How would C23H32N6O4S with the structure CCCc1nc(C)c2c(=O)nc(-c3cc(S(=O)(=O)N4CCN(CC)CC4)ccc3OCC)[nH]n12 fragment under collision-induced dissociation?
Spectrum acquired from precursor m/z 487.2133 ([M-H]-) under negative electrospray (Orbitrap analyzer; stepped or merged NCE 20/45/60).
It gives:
132.0323 5
282.1111 97
285.0982 46
310.1423 4
459.1806 52
487.2113 100
